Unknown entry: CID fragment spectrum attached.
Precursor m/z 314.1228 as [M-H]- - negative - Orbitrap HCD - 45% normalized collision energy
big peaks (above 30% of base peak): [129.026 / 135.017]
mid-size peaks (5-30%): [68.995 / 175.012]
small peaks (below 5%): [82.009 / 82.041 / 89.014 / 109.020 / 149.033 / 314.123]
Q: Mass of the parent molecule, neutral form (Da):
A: 315.1307
Q: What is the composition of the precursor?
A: C13H15F3N5O-
Q: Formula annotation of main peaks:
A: 135.017 C4H2F3N2-, 129.026 C5H3F2N2-, 68.995 CF3-
Q: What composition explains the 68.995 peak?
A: CF3-
Q: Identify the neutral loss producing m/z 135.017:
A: C9H13N3O
Q: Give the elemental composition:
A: C13H16F3N5O
Q: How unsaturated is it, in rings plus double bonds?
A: 7
Q: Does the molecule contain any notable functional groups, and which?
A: amide; pyrazole; trifluoromethyl
Q: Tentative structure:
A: C(CC)Cn1nccc1NC(=O)Cn1ccc(C(F)(F)F)n1
